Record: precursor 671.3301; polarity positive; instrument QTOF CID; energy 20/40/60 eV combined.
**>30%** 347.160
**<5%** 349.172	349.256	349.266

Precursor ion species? [2M+Na]+. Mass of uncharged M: 324.1699. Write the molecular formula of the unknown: C17H20N6O. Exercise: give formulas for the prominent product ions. 347.160 C17H20N6NaO+.
